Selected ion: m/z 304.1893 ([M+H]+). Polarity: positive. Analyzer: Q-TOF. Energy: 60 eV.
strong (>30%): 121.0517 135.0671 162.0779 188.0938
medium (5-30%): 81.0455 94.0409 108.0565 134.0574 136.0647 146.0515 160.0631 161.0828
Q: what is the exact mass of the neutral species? 303.1808
What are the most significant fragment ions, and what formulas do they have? 188.0938 C9H10N5+, 162.0779 C7H8N5+, 160.0631 C7H6N5+, 121.0517 C5H5N4+, 81.0455 C4H5N2+
Composition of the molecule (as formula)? C14H21N7O
Tentative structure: CC(C)NC(=O)CN1CCN(c2nccn3cnnc23)CC1
